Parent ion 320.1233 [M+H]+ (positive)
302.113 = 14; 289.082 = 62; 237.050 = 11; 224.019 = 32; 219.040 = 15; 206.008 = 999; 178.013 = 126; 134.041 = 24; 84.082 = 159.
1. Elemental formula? C16H18FN3OS
2. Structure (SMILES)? CNC1CCCN(C(=O)c2csc(-c3ccccc3F)n2)C1
3. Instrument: Bruker timsTOF Pro 2
4. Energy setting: 40 eV
5. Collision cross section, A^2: 169.7
